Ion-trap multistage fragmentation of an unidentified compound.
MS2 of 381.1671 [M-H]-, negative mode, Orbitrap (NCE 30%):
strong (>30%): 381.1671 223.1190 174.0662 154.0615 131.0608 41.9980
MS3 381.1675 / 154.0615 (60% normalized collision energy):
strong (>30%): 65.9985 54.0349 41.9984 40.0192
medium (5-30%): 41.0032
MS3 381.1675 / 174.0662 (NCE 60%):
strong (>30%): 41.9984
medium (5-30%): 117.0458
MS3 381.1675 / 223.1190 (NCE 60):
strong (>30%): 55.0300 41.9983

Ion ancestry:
C19H21N6O3-, minus C13H13N3O gives C6H8N3O2-
C19H21N6O3-, minus C10H13N3O2 gives C9H8N3O-
C19H21N6O3-, minus C9H6N2O gives C10H15N4O2-
formula: C19H22N6O3
smiles: Cn1c(N2CCC(NC(=O)Cn3cnc4ccccc43)C2)cc(=O)n(C)c1=O
